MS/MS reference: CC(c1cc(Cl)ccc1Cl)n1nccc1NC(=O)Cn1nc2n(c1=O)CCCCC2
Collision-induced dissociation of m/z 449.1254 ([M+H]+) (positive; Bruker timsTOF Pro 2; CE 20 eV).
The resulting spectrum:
449.1271   16 [C20H23Cl2N6O2+]
277.1415   100 [C12H17N6O2+]
194.0931   7 [C9H12N3O2+]
172.9925   2 [C8H7Cl2+]
166.0982   12 [C8H12N3O+]
